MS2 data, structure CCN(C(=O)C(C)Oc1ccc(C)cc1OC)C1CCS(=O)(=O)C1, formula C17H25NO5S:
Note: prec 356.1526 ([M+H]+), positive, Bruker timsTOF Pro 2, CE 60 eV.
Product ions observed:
Peak m/z = 77.039 79.054 91.054 95.049 106.042 107.049 109.065 123.045 135.045 136.052 138.067 140.108
Relative = 24 21 74 25 15 36 19 72 80 100 25 15
label = [C6H5+] [C6H7+] [C7H7+] [C6H7O+] [C7H6O+] [C7H7O+] [C7H9O+] [C7H7O2+] [C8H7O2+] [C8H8O2+] [C8H10O2+] [C8H14NO+]
